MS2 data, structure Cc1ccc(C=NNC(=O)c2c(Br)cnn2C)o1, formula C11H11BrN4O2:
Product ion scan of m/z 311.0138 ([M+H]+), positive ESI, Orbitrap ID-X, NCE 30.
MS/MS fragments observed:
strong (>30%): 108.0444 [C6H6NO+] 186.9502 [C5H4BrN2O+] 204.9609
weak (<5%): 228.9723 [C6H6BrN4O+] 311.0140 [C11H12BrN4O2+]
